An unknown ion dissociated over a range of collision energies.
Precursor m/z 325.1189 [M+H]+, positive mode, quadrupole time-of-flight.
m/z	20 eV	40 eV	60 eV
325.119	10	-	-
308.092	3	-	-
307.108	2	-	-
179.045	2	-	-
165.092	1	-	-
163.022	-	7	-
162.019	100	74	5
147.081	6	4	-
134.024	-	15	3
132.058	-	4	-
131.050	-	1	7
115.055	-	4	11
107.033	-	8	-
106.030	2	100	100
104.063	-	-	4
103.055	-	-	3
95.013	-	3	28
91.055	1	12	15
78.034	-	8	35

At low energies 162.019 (C8H4NO3+) dominates the spectrum; 106.030 (C6H4NO+) does so at high energies.
1. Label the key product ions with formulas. 162.019 C8H4NO3+, 134.024 C7H4NO2+, 115.055 C9H7+, 106.030 C6H4NO+, 91.055 C7H7+
2. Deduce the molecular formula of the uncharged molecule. C18H16N2O4
3. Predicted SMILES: COc1cccc(C2(NC(=O)c3ncoc3-c3ccco3)CC2)c1
4. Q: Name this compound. 5-(furan-2-yl)-N-[1-(3-methoxyphenyl)cyclopropyl]-1,3-oxazole-4-carboxamide
